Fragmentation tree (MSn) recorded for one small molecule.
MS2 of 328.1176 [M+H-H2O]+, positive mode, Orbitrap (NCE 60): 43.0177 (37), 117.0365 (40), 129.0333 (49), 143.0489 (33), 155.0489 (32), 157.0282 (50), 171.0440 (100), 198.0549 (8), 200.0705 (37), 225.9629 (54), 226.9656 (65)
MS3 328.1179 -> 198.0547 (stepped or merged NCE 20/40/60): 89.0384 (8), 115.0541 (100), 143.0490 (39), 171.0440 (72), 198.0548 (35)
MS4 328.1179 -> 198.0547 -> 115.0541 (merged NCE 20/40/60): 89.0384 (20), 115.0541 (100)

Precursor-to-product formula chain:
C18H18NO5+ -(C6H10O3)-> C12H8NO2+ -(C3HNO2)-> C9H7+
{"formula": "C18H19NO6", "smiles": "CC1=C(C(=O)OCC2CCCO2)C2(O)C(=O)c3ccccc3C2(O)N1"}
